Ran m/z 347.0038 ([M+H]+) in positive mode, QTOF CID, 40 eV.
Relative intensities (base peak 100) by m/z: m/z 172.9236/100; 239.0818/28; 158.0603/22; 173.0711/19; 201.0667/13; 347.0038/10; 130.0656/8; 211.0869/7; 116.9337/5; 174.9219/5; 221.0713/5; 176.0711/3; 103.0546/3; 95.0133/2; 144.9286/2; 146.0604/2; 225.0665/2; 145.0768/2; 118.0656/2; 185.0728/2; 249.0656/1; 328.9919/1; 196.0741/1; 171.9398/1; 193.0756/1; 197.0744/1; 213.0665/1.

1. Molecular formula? C15H11BrN2O3
2. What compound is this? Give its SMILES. Cc1ccc(-c2ncco2)cc1NC(=O)c1ccc(Br)o1
